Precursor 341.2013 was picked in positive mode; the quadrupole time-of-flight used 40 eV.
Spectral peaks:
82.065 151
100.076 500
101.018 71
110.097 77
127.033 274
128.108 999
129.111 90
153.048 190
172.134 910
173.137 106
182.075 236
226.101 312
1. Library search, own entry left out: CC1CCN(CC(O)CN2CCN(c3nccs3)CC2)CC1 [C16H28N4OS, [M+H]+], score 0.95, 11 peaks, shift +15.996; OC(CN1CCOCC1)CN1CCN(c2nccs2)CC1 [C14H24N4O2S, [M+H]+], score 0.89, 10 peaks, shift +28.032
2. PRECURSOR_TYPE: [M+H]+
3. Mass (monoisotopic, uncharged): 340.1933
4. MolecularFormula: C16H28N4O2S
5. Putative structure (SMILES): CC1CN(CC(O)CN2CCN(c3nccs3)CC2)CC(C)O1
